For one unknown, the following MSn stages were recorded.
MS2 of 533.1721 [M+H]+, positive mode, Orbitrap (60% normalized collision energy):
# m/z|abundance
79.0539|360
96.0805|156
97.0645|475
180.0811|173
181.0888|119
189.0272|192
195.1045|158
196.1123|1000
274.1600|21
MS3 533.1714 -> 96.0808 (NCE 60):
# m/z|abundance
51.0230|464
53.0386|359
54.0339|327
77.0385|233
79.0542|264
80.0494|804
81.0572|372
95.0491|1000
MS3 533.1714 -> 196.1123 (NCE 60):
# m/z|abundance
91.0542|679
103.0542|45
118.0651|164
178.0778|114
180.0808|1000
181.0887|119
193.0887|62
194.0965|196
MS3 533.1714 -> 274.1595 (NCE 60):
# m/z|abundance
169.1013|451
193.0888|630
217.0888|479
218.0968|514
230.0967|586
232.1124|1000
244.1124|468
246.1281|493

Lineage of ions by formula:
C27H28F3N2O4S+ -(C21H18F3NO4S)-> C6H10N+
C27H28F3N2O4S+ -(C13H14F3NO4S)-> C14H14N+
C27H28F3N2O4S+ -(C7H8F3NO4S)-> C20H20N+
formula	C27H27F3N2O4S
smiles	O=S(=O)(NC1CCCC(N2c3ccccc3CCc3ccccc32)C1O)c1ccc(OC(F)(F)F)cc1
name	SMAP-2
